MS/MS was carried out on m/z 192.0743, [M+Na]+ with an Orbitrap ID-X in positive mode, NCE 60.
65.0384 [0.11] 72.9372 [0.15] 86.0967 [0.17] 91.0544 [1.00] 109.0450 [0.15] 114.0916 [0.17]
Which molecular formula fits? C7H11N3O2
Structure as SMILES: Cc1c(C(=O)O)nnn1C(C)C
